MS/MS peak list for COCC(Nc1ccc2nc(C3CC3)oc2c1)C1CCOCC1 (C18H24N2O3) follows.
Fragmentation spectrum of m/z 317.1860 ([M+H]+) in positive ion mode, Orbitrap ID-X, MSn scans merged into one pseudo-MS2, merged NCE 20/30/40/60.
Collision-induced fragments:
[175.087, 100], [187.087, 98], [317.186, 80], [80.049, 60], [285.160, 49], [111.080, 40], [93.070, 31], [55.054, 29], [143.107, 25], [81.070, 24], [67.054, 23], [65.039, 22], [83.049, 19], [92.049, 19], [95.049, 18], [185.071, 16]
